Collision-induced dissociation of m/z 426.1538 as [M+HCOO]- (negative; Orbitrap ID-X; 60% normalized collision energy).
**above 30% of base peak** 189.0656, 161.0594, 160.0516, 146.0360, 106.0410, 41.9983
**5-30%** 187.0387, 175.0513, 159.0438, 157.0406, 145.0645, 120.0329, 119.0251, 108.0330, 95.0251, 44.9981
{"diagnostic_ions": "41.9983 = cyanate", "formula": "C18H19N7O3", "groups": "amide, methoxy, urea, benzene ring", "smiles": "COc1ccc(NC(=O)NCc2cccc(C(N)=O)c2)cc1-n1nnnc1C"}
